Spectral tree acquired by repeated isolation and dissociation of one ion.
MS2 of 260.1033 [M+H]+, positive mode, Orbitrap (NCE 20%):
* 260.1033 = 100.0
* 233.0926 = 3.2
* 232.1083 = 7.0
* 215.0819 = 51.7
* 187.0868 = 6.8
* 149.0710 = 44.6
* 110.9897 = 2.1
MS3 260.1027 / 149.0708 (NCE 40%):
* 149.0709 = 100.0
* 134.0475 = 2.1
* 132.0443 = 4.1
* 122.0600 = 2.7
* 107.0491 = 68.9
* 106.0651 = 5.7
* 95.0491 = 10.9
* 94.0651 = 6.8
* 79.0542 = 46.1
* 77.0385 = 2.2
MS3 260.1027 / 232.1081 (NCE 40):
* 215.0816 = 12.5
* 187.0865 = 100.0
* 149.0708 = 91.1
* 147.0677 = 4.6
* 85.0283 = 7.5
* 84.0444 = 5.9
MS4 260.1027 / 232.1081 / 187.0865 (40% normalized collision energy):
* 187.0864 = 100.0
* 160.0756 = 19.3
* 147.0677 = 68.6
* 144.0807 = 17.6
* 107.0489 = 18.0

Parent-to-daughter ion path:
C13H14N3O3+, minus C5H5NO2 gives C8H9N2O+
C13H14N3O3+, minus CO gives C12H14N3O2+, minus CH3NO gives C11H11N2O+
- Which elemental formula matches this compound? C13H13N3O3
- Proposed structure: Cc1ccc2oc(NC3CCC(=O)NC3=O)nc2c1
